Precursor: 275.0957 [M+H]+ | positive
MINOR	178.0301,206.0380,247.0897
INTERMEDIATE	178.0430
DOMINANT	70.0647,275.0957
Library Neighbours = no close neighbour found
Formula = C13H14N4OS
Diagnostic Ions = 70.0647 = pyrrolinium (proline/pyrrolidine immonium)
Groups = amide; secondary amine; benzene ring; pyrrolidine
Smiles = O=C(Nc1snnc1-c1ccccc1)C1CCCN1
Instrument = Orbitrap ID-X
Collision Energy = NCE 20%
